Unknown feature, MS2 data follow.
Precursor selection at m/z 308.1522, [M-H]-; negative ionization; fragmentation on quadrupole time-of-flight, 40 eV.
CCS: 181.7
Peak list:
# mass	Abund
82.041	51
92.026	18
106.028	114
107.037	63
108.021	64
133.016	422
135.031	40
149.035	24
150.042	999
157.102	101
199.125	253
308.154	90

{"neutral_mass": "309.1590", "precursor_ion": "C17H18N5O-", "formula": "C17H19N5O", "smiles": "CC(C)c1ccc2c(c1)C(Nc1nc(=O)c3cn[nH]c3[nH]1)CC2"}
